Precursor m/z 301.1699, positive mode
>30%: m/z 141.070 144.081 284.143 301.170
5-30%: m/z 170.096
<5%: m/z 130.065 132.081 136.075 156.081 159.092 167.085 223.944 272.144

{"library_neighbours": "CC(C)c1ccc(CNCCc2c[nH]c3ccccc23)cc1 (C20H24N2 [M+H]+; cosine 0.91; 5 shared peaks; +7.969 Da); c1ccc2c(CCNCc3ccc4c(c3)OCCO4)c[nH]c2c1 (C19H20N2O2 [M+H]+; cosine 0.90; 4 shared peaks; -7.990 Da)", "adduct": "[M+H]+", "formula": "C21H20N2", "fragments": "284.143 C21H18N+; 144.081 C10H10N+; 141.070 C11H9+", "smiles": "c1ccc2c(CNCCc3c[nH]c4ccccc34)cccc2c1", "name": "2-(1H-indol-3-yl)-N-(naphthalen-1-ylmethyl)ethanamine", "instrument": "Orbitrap ID-X", "collision_energy": "NCE 15"}
